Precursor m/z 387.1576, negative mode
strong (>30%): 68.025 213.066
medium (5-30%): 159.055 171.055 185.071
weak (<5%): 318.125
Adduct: [M-H]-
Neutral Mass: 388.1648
Candidate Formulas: C21H20N6O2 (+0.3 ppm), C16H21ClN10 (+2.5 ppm), C19H25N4O3P (-4.0 ppm), C18H26F2N2O3S (+4.3 ppm); 55 CHNOPSFCl formulas within 5 ppm
Formula: C21H20N6O2
Smiles: O=C(CCCc1nc(=O)c2ccccc2[nH]1)Nc1ccc(Cn2cncn2)cc1
Instrument: Orbitrap ID-X
Collision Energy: 45% (normalized)
